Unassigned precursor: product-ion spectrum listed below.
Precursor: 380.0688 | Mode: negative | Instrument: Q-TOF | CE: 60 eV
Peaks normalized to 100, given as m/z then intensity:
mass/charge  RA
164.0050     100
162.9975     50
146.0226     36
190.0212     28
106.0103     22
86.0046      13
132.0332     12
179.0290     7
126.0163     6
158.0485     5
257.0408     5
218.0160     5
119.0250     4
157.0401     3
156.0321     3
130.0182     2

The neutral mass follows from [M-H]- as 380.0688 + 1.0073 = 381.0761 Da.
formula_candidates=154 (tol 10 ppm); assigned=C17H14F3N3O2S; error=+0.5 ppm; rdbe=11
Assigned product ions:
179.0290 C8H7N2OS-, loss of C9H6F3NO
164.0050 C7H4N2OS-, loss of C10H9F3NO
162.9975 C7H3N2OS-, loss of C10H10F3NO
146.0226 C6H3F3N-, loss of C11H10N2O2S
132.0332 C7H4N2O-, loss of C10H9F3NOS
126.0163 C6H2F2N-, loss of C11H11FN2O2S
106.0103 C6HFN-, loss of C11H12F2N2O2S
Substructures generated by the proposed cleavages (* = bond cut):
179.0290 *Sc1nc2ccc(OC)cc2[nH]1
164.0050 *Oc1ccc2nc(S*)[nH]c2c1
162.9975 *Oc1ccc2nc(S*)[nH]c2c1
146.0226 *Nc1ccc(F)c(F)c1F
Formula C17H14F3N3O2S - structure COc1ccc2nc(SC(C)C(=O)Nc3ccc(F)c(F)c3F)[nH]c2c1.
